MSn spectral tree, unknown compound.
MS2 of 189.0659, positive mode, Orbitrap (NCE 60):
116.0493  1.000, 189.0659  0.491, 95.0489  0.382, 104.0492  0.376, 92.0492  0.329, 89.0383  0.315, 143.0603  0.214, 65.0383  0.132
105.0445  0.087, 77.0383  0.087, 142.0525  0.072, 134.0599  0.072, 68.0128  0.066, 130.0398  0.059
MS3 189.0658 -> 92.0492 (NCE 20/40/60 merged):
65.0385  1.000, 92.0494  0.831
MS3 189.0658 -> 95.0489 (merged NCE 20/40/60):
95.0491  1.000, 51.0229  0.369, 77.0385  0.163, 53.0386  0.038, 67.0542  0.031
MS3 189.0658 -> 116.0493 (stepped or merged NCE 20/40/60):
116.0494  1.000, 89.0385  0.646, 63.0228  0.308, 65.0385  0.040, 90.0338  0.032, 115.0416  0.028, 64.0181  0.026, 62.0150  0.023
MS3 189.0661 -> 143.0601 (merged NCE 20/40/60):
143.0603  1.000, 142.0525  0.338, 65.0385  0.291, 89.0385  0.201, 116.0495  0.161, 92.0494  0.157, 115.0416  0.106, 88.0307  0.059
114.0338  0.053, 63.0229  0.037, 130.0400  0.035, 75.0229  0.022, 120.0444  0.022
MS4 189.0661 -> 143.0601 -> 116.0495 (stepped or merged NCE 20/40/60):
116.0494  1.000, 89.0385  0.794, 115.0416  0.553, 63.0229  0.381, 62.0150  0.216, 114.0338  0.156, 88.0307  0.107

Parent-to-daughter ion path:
C10H9N2O2+ -(CH2O2)-> C9H7N2+ -(CHN)-> C8H6N+
1. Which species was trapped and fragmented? [M+H]+
2. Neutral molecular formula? C10H8N2O2
3. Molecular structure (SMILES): c1cccc(-n2cnc(C(=O)O)c2)c1
4. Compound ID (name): 1-Phenyl-1H-imidazole-4-carboxylic acid
